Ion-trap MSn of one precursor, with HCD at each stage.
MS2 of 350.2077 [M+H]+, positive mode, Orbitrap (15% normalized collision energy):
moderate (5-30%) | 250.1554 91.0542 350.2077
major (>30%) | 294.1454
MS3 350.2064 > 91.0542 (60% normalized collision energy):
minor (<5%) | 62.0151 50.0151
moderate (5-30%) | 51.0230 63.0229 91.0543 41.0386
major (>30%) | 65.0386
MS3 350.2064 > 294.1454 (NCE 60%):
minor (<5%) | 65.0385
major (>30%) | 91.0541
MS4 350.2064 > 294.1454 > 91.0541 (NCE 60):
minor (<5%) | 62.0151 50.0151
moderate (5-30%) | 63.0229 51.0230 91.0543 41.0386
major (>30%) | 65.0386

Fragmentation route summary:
C18H28N3O4+ -(C11H21N3O4)-> C7H7+
C18H28N3O4+ -(C4H8)-> C14H20N3O4+ -(C7H13N3O4)-> C7H7+
- Formula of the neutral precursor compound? C18H27N3O4
- In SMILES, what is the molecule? CC(C)(C)OC(=O)N1CCC(NC(=O)OCc2ccccc2)C(N)C1
